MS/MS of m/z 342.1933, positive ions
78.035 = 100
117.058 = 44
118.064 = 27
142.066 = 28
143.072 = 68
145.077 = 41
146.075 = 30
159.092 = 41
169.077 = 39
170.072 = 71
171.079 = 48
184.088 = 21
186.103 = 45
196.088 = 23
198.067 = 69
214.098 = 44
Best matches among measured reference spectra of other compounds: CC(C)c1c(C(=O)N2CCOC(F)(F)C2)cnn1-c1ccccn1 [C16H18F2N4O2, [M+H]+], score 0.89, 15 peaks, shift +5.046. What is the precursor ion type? [M+H]+. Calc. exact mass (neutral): 341.1852. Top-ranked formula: C18H23N5O2. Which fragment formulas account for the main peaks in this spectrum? 214.098 C12H12N3O+, 198.067 C11H8N3O+, 186.103 C11H12N3+, 170.072 C10H8N3+, 78.035 C5H4N+. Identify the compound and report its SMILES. CC(C)c1c(C(=O)N2CCC(CC(N)=O)C2)cnn1-c1ccccn1. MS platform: Bruker timsTOF Pro 2. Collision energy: 60 eV. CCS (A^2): 182.5.
